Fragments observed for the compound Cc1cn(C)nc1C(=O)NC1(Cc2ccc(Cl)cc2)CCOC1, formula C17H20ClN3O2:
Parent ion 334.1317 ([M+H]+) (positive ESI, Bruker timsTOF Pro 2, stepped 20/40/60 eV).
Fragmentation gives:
mz	Intensity	Ion
334.1321	0.60	C17H21ClN3O2+
195.0583	0.02	C11H12ClO+
177.0474	0.10	C11H10Cl+
141.0708	0.04	C11H9+
140.0824	0.14	C6H10N3O+
125.0159	0.55	C7H6Cl+
123.0562	1.00	C6H7N2O+
122.0717	0.07	C6H8N3+
89.0393	0.03	C7H5+
